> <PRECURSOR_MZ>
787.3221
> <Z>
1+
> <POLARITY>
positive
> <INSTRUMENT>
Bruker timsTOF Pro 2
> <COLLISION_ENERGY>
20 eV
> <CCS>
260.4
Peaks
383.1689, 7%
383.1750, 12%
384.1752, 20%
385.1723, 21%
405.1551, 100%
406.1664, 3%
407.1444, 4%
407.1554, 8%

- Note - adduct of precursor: [2M+Na]+
- Predicted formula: C19H27ClN2O4
- What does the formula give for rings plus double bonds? 7
